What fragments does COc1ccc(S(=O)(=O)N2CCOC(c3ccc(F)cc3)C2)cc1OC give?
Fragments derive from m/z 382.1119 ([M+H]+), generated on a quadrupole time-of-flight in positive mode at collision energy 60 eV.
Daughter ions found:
{"mzs": [66.0466, 77.0388, 79.0545, 92.0258, 94.0416, 103.0540, 107.0128, 109.0453, 110.0367, 115.0546, 121.0289, 122.0366, 125.0600, 133.0451, 135.0481, 137.0601, 146.0536, 148.0567, 150.0720, 153.0547], "intensities": [17, 93, 25, 22, 48, 14, 19, 51, 14, 15, 23, 29, 24, 31, 40, 24, 18, 69, 100, 14], "ann": ["", "C6H5+", "C6H7+", "C6H4O+", "C6H6O+", "C8H7+", "", "C7H6F+", "", "C9H7+", "C7H5O2+", "C7H6O2+", "C7H9O2+", "C9H6F+", "", "C8H9O2+", "C10H7F+", "C9H7FN+", "C9H9FN+", ""]}
Ion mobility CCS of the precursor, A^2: 188.2
